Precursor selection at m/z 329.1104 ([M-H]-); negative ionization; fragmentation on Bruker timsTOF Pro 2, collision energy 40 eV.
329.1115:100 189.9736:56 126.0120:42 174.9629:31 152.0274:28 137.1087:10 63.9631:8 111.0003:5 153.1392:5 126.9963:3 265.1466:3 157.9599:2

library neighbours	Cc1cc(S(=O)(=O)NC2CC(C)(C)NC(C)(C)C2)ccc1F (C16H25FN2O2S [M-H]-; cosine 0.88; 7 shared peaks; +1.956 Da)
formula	C15H23ClN2O2S
smiles	CC1(C)CC(NS(=O)(=O)c2ccc(Cl)cc2)CC(C)(C)N1
